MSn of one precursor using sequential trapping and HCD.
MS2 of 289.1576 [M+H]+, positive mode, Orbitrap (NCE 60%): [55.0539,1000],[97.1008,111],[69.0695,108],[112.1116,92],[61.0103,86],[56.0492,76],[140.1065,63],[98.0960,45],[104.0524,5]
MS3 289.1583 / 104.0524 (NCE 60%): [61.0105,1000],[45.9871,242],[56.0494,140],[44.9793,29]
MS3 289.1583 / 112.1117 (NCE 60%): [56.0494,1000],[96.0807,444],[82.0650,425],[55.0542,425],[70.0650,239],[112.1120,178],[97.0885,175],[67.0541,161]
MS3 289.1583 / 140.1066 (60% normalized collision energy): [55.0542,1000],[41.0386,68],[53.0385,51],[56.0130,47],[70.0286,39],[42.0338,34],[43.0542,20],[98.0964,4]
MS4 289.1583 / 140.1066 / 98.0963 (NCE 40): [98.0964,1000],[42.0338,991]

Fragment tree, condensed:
C13H25N2O3S+, minus C9H15NO3 gives C4H10NS+
C13H25N2O3S+, minus C6H11NO3S gives C7H14N+
C13H25N2O3S+, minus C5H11NO2S gives C8H14NO+, minus C2H2O gives C6H12N+
Formula	C13H24N2O3S
Smiles	CSCCC(NC(=O)N1CC(C)CC(C)C1)C(=O)O
